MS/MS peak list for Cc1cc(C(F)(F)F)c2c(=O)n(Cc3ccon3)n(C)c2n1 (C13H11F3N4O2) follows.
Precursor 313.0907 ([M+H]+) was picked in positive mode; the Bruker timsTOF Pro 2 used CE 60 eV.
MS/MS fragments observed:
tall (30-100%)	160.038; 189.064
medium (5-30%)	140.031; 133.027; 210.047; 162.052; 113.021; 120.025
short (0-5%)	182.053; 155.043; 114.028; 82.029
CCS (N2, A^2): 160.9
